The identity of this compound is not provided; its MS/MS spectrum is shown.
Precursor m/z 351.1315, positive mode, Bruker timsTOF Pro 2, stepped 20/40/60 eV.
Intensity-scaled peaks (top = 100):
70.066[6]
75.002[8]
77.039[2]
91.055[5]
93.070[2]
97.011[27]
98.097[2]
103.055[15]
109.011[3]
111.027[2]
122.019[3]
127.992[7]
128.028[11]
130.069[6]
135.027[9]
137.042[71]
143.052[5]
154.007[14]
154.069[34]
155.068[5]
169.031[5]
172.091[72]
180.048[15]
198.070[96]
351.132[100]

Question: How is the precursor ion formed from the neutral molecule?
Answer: [M+H]+
Question: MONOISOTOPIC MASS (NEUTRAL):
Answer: 350.1235
Question: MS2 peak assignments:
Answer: 198.070 C8H12N3OS+; 180.048 C9H10NOS+; 172.091 C7H14N3S+; 154.069 C8H12NS+; 154.007 C5H4N3OS+; 137.042 C8H9S+; 135.027 C8H7S+; 97.011 C5H5S+
Question: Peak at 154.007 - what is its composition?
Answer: C5H4N3OS+
Question: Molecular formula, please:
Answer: C16H22N4OS2
Question: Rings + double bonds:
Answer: 8
Question: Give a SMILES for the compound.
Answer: CCC(CC)c1nnc(NC(=O)N2CCCC2c2cccs2)s1
